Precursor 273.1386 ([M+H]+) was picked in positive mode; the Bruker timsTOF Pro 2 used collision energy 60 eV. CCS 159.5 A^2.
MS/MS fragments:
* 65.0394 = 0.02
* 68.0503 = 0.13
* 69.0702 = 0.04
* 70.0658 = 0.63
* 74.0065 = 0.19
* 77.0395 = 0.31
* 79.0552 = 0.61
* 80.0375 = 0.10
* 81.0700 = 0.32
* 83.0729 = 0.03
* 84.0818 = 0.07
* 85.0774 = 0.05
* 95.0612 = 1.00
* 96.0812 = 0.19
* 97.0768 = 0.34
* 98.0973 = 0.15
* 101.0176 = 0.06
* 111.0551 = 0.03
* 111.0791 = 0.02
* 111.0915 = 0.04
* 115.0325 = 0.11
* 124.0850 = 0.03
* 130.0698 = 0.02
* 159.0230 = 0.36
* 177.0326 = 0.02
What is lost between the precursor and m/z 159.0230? C6H14N2
Fingerprint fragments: 70.0658 = pyrrolinium (proline/pyrrolidine immonium)
What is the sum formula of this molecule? C11H20N4O2S
Tentative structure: Cc1nc(S(=O)(=O)NCCC2CCCN2)cn1C
